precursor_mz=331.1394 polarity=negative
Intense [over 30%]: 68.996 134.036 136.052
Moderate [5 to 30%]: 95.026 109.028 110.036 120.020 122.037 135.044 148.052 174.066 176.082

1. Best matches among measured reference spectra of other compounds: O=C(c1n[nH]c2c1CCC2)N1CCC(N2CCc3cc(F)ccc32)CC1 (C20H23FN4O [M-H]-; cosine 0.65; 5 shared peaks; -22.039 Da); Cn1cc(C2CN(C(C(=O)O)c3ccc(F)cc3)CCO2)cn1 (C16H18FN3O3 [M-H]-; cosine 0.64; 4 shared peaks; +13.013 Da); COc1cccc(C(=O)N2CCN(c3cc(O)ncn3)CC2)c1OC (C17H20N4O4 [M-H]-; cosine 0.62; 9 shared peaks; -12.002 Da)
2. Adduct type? [M-H]-
3. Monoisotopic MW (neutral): 332.1460
4. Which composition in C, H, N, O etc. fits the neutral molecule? C14H19F3N4O2
5. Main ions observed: 136.052 C6H6N3O-; 134.036 C6H4N3O-; 122.037 C5H4N3O-; 120.020 C5H2N3O-; 68.996 CF3-
6. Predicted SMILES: CCOc1cncc(N2CCCC(C(=O)NCC(F)(F)F)C2)n1
7. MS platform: Bruker timsTOF Pro 2
8. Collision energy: 60 eV
9. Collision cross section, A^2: 178.3
